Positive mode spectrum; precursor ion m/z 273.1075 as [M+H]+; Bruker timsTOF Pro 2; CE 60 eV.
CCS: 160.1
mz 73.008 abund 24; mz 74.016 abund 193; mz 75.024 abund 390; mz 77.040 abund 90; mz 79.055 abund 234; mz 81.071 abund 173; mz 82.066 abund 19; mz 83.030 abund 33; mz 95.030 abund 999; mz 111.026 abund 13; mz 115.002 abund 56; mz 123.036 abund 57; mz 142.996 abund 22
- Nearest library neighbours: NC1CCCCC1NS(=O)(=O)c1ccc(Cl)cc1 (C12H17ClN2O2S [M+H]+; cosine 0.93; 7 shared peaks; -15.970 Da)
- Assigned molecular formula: C12H17FN2O2S
- What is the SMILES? NCC1CCCC1NS(=O)(=O)c1ccccc1F
